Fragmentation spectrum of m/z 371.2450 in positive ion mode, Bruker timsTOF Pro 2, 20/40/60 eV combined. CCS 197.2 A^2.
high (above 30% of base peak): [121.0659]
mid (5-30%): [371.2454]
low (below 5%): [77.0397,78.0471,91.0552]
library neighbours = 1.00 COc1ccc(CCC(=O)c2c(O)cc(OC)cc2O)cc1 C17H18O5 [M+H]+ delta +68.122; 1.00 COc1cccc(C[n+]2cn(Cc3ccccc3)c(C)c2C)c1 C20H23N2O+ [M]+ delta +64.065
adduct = [M+H]+
formula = C21H30N4O2
groups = amide, methoxy, tertiary amine, benzene ring, piperidine, pyrazole
smiles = CCCn1cc(C(=O)NCC2CCN(Cc3ccc(OC)cc3)CC2)cn1
